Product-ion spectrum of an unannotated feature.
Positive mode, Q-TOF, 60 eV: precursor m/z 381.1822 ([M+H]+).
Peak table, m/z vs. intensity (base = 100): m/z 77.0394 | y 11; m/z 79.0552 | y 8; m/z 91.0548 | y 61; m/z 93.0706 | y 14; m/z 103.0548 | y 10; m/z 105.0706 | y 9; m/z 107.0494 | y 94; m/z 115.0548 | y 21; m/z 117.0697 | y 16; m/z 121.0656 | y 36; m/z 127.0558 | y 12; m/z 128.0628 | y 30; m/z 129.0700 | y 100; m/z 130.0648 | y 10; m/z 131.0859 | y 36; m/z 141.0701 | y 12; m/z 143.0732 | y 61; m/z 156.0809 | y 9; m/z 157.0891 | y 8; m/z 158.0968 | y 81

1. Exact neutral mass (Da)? 380.1736
2. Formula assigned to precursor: C22H25N2O4+
3. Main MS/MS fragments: 158.0968 C11H12N+; 129.0700 C10H9+; 107.0494 C7H7O+
4. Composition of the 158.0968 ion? C11H12N+
5. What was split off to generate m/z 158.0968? C11H13NO4
6. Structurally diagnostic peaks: 91.0548 = benzyl/tropylium
7. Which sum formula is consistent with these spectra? C22H24N2O4
8. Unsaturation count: 12
9. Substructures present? amide, benzene ring, pyrrolidine
10. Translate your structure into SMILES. CNC(=O)COc1cccc(CC(=O)N2CCC3(C2)OCc2ccccc23)c1
11. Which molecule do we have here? N-methyl-2-[3-(2-oxo-2-{3H-spiro[2-benzofuran-1,3'-pyrrolidin]-1'-yl}ethyl)phenoxy]acetamide
